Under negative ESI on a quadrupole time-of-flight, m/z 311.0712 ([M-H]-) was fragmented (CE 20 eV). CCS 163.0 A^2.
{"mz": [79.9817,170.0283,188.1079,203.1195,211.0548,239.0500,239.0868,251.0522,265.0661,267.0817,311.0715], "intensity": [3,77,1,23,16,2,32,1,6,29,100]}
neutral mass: 312.0780
precursor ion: C13H15N2O5S-
fragments: 267.0817 C12H15N2O3S-; 265.0661 C12H13N2O3S-; 239.0868 C11H15N2O2S-; 211.0548 C9H11N2O2S-; 170.0283 C7H8NO2S-
neutral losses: CO2 (carbon dioxide) to 267.0817, CH2O2 (formic acid (or H2O + CO)) to 265.0661
formula: C13H16N2O5S
rdbe: 7
groups: carboxylic acid; amide; sulfonamide; benzene ring; pyrrolidine
smiles: Cc1cc(C(=O)N2CCCC2C(=O)O)ccc1S(N)(=O)=O
name: (2R)-1-(3-methyl-4-sulfamoylbenzoyl)pyrrolidine-2-carboxylic acid
